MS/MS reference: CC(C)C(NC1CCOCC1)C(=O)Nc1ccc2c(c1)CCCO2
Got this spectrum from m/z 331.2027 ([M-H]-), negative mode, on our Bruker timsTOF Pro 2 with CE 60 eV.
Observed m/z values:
tall [over 30%]: 93.0353 [C6H5O-], 120.0457 [C7H6NO-] | medium [5 to 30%]: 147.0329 [C8H5NO2-] | short [up to 5%]: 147.0672, 148.0756 [C9H10NO-]
CCS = 191.7
